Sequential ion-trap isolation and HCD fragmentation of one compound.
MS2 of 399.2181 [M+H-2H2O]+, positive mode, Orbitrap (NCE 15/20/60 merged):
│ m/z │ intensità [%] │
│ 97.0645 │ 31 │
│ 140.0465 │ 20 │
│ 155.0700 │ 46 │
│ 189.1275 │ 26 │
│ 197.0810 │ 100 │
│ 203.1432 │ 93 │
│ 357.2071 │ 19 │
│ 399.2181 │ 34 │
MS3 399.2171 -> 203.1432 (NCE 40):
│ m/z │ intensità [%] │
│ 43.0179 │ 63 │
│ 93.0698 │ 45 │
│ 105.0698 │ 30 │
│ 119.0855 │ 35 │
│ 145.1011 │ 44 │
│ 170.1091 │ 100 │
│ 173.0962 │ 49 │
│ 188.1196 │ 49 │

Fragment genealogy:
C24H31O5+ -(C10H12O4)-> C14H19O+
FORMULA: C24H34O7
CLASS: Fatty alcohols
NP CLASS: Polyketides / Linear polyketides / Open-chain polyketides
SMILES: COc1c(C)c(C(C)(O)C(O)C(C)=CC(C)=CC2(C)OC(C)C3(C)OC23)oc(=O)c1C
NAME: Verrucosidinol
